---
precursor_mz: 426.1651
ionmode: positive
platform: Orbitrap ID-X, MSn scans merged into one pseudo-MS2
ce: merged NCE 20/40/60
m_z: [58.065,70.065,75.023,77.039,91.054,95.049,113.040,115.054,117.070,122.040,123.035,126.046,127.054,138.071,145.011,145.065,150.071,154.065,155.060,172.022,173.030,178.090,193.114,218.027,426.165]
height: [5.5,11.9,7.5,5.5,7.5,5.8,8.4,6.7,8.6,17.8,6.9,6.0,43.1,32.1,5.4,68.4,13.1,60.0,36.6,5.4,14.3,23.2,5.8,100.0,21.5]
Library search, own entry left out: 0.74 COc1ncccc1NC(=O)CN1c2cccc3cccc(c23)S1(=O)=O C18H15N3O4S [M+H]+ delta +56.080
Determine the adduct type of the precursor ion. [M+H]+
Candidate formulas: C16H29F5NO2PS (+0.3 ppm), C15H26ClF2N7OS (+0.5 ppm), C23H24FN3O2S (+1.2 ppm), C16H29Cl2N5O4 (-4.3 ppm); 84 CHNOPSFCl formulas within 5 ppm
What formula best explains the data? C23H24FN3O2S
Which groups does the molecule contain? tertiary amine; aniline nitrogen; sulfonamide; benzene ring; piperazine; aryl fluoride
Structure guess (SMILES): O=S1(=O)c2cccc3cccc(c23)N1CCCN1CCN(c2ccc(F)cc2)CC1
Compound: Fananserin
